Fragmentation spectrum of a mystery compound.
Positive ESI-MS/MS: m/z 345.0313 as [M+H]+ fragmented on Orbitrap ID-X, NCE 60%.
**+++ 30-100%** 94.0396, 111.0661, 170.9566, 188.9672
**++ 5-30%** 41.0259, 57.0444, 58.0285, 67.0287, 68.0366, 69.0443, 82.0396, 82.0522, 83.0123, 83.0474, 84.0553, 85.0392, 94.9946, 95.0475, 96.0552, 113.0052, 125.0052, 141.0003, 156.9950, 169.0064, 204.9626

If [M+H]+ is correct, the neutral compound is 345.0313 - 1.0073 = 344.0240 Da.
Got 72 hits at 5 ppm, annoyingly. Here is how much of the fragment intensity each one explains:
C12H11ClFN4O3P -0.3 ppm, 89%
C13H9N6O2PS -1.5 ppm, 91%
C14H9ClN6OS -2.0 ppm, 83%
C11H12N4O5S2 -2.6 ppm, 100%
m/z 170.9566 -> C6H3O2S2+ (from C11H12N4O5S2); no match within C13H9N6O2PS.
C11H12N4O5S2 was retained as the molecular formula: -2.6 ppm, RDBE 8, best fragment agreement.
Assign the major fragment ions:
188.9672 C6H5O3S2+, loss of C5H8N4O2
170.9566 C6H3O2S2+, loss of C5H10N4O3
111.0661 C4H7N4+, loss of C7H6O5S2
94.9946 C5H3S+, loss of C6H10N4O5S
94.0396 C4H4N3+, loss of C7H9NO5S2
83.0474 C3H5N3+, loss of C8H8NO5S2
68.0366 C3H4N2+, loss of C8H9N2O5S2
Fragment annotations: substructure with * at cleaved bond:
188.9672 *C(=O)c1sc(S(*)(=O)=O)cc1C
94.9946 *c1cc(C)c(*)s1
94.0396 *Cn1cc(N*)cn1
83.0474 *Nc1cnn(*)c1
Structure: Cc1cc(S(=O)(=O)Nc2cnn(CC(N)=O)c2)sc1C(=O)O (C11H12N4O5S2).
